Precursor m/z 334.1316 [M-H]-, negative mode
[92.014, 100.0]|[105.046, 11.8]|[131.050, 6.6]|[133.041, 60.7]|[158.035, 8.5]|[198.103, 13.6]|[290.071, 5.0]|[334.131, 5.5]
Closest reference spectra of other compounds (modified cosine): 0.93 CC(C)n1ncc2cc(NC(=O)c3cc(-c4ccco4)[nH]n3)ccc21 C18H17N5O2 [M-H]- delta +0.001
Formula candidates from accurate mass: C11H22F4N3O2P (+0.9 ppm), C18H17N5O2 (+1.9 ppm), C18H22FNO2S (+10.0 ppm); 50 CHNOPSFCl formulas within 10 ppm
Which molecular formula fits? C18H17N5O2
Proposed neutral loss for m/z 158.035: C10H12N2O
Which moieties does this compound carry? amide; benzene ring; furan; pyrazole
Candidate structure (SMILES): CC(C)n1ncc2ccc(NC(=O)c3cc(-c4ccco4)[nH]n3)cc21
Instrument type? Bruker timsTOF Pro 2
Collision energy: 40 eV
CCS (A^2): 190.2
